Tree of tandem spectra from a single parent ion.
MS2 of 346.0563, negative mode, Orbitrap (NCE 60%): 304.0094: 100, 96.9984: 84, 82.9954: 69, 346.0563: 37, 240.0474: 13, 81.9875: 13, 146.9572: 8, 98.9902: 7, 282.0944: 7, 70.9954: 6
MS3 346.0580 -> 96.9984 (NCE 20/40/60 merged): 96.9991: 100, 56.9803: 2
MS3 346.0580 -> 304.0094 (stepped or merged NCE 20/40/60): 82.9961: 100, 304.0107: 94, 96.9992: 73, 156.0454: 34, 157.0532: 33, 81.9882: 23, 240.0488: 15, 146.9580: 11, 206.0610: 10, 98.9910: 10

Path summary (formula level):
C17H16NO3S2- -(C3H6)-> C14H10NO3S2-
1. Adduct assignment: [M-H]-
2. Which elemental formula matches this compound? C17H17NO3S2
3. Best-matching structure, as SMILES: CC1CCc2oc3ccc(NS(=O)(=O)c4cccs4)cc3c2C1
